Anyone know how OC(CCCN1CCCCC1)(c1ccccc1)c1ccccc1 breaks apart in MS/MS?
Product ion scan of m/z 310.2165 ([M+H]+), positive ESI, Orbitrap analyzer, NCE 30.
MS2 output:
#m/z, rel. int., Ion
86.0959, 2, C5H12N+
91.0538, 42, C7H7+
98.0960, 6, C6H12N+
116.1065, 3, 
129.0694, 85, C10H9+
207.1165, 6, C16H15+
292.2059, 100, C21H26N+
